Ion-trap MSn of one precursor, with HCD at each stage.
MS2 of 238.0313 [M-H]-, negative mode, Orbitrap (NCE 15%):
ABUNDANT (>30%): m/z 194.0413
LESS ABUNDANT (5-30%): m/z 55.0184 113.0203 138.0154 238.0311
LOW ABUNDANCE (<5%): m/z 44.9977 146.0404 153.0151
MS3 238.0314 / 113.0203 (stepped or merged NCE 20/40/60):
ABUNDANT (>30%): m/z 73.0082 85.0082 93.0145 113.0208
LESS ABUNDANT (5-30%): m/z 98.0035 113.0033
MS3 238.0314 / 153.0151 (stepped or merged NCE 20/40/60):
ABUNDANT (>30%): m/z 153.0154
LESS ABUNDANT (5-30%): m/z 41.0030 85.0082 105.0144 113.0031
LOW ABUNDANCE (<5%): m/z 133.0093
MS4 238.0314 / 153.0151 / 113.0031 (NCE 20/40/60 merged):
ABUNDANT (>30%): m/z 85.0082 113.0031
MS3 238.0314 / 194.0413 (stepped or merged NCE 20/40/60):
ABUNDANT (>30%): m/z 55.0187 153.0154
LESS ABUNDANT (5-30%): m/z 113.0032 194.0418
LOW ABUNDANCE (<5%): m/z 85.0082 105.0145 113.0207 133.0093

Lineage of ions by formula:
C11H6F2NO3-, minus C5H3NO3 gives C6H3F2-
C11H6F2NO3-, minus CO2 gives C10H6F2NO-
Elemental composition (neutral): C11H7F2NO3
Top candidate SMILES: c1(-c2ccc(F)c(F)c2)nc(CC(=O)O)co1
Name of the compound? 2-[2-(3,4-difluorophenyl)-1,3-oxazol-4-yl]acetic acid
